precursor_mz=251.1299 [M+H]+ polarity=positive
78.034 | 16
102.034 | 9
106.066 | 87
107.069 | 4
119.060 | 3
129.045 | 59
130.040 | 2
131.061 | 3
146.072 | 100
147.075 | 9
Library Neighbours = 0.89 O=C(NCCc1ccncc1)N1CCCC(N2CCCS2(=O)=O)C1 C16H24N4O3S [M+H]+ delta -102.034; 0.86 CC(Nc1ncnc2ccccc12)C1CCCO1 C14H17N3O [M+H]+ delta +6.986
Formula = C15H14N4
Precursor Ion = C15H15N4+
Fragments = 146.072 C8H8N3+; 129.045 C8H5N2+; 106.066 C7H8N+
Smiles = CC(Nc1ncnc2ccccc12)c1ccccn1
Name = N-[1-(pyridin-2-yl)ethyl]quinazolin-4-amine
Instrument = Bruker timsTOF Pro 2
Collision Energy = 40 eV
Ccs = 155.8
